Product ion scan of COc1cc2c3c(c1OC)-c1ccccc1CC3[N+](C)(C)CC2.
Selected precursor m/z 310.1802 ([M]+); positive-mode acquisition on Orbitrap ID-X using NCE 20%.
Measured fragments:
58.065 <20> [C3H8N+] 250.099 <6> [C17H14O2+] 265.122 <52> [C18H17O2+] 310.180 <100> [C20H24NO2+]
